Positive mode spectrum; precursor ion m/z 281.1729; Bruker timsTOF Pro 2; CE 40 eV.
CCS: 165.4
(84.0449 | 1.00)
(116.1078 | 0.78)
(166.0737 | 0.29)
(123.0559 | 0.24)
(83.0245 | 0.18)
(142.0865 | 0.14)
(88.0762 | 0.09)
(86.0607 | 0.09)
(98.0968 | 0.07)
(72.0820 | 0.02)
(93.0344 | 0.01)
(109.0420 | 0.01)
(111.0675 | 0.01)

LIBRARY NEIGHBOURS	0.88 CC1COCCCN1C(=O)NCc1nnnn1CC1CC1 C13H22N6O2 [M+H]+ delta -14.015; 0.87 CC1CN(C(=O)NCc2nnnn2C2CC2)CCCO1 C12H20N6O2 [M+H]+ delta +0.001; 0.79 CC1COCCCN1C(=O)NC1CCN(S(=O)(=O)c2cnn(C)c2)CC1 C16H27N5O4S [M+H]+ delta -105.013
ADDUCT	[M+H]+
NEUTRAL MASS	280.1648
FORMULA	C12H20N6O2
SMILES	CC1COCCCN1C(=O)NCc1nnnn1C1CC1
